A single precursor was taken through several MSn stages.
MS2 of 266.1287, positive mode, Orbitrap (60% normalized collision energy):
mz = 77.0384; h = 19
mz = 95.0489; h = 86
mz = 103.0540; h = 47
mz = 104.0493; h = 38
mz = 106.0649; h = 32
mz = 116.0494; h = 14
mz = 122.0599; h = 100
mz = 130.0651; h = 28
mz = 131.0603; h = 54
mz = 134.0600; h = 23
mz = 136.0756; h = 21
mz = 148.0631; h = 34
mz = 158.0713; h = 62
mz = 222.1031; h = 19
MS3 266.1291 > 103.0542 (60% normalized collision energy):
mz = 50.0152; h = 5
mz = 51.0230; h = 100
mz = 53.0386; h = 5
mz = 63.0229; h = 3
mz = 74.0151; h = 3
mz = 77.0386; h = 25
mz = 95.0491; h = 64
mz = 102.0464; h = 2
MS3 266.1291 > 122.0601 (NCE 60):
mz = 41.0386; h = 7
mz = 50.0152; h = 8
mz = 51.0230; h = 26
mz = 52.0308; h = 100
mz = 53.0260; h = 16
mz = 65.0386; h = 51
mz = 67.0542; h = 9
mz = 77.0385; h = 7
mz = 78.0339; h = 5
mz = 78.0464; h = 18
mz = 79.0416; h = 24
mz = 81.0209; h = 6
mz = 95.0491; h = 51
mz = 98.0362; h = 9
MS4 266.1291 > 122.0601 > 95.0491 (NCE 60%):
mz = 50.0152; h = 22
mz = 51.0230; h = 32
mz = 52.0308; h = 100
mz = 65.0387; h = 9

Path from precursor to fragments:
C16H16N3O+ -(C9H8N2)-> C7H8NO+ -(CHN)-> C6H7O+
ADDUCT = [M+H]+
FORMULA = C16H15N3O
SMILES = COc1ccc(Nc2ccn(-c3ccccc3)n2)cc1
